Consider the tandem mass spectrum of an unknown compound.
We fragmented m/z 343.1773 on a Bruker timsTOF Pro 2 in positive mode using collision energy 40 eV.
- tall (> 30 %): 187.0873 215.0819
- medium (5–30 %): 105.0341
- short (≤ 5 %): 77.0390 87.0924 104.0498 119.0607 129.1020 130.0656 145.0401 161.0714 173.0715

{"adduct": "[M+H]+", "formula": "C18H22N4O3", "smiles": "c1(-c2nnc(CCCC(=O)N3CCN(C(C)=O)CC3)o2)ccccc1"}
